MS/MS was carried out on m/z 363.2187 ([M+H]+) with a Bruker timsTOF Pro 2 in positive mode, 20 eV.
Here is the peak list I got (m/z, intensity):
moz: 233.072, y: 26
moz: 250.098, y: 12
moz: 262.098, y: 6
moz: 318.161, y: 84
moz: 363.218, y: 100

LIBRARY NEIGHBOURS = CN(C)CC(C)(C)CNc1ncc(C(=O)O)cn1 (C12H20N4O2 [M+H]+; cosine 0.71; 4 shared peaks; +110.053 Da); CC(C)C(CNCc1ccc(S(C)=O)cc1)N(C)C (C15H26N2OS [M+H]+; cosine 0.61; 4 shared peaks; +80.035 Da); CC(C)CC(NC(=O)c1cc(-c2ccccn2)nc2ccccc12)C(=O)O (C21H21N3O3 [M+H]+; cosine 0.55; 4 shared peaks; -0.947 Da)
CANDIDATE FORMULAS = C9H25F3N10O2 (+0.1 ppm), C22H26N4O (+2.1 ppm), C14H30N6O3S (+3.9 ppm), C16H31ClN4O3 (+8.2 ppm); 36 CHNOPSFCl formulas within 10 ppm
FORMULA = C22H26N4O
PRECURSOR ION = C22H27N4O+
FRAGMENTS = 318.161 C20H20N3O+, 250.098 C15H12N3O+, 233.072 C15H9N2O+
RDBE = 12
SMILES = CC(C)C(CNC(=O)c1cc(-c2ccncc2)nc2ccccc12)N(C)C
